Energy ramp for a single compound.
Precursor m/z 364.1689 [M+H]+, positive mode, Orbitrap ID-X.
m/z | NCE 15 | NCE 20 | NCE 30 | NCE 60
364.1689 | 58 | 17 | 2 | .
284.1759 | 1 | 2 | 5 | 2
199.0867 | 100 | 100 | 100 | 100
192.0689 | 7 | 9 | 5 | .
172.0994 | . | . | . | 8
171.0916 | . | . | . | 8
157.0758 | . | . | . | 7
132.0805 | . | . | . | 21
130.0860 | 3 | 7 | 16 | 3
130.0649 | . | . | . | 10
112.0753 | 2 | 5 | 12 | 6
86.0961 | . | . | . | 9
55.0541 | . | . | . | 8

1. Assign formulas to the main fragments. 199.0867 C12H11N2O+, 112.0753 C6H10NO+
2. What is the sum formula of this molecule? C18H25N3O3S
3. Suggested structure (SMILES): Cc1ccccc1-n1ncc(C(=O)N(C)CC(C)(C)S(C)(=O)=O)c1C
